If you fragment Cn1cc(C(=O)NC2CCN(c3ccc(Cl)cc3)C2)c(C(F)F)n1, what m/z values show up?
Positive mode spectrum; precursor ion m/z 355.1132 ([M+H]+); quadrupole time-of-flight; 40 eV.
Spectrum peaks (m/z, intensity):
138.011 3
159.037 100
180.058 14
